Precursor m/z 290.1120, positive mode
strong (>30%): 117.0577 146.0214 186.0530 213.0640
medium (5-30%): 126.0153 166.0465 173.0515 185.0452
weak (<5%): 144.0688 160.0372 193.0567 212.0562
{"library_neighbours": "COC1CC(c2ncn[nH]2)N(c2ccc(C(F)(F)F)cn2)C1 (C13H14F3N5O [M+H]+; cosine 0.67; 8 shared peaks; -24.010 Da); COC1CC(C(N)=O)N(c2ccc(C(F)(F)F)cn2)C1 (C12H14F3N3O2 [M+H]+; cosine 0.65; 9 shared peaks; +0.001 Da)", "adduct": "[M+H]+", "neutral_mass": "289.1038", "formula": "C12H14F3N3O2", "fragments": "213.0640 C10H8F3N2+, 212.0562 C10H7F3N2+, 193.0567 C10H7F2N2+, 186.0530 C9H7F3N+, 185.0452 C9H6F3N+, 160.0372 C7H5F3N+, 146.0214 C6H3F3N+, 126.0153 C6H2F2N+", "rdbe": "6", "smiles": "COC1CC(C(N)=O)N(c2cc(C(F)(F)F)ccn2)C1", "name": "(2S,4S)-4-methoxy-1-[4-(trifluoromethyl)pyridin-2-yl]pyrrolidine-2-carboxamide", "instrument": "Bruker timsTOF Pro 2", "collision_energy": "60 eV", "ccs": "158.1"}
